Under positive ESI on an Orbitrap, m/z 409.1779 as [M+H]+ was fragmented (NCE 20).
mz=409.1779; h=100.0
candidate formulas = C21H21FN6O2 (-0.9 ppm), C10H26F2N8O5S (-2.1 ppm), C16H29F4O5P (+4.3 ppm); 76 CHNOPSFCl formulas within 5 ppm
formula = C21H21FN6O2
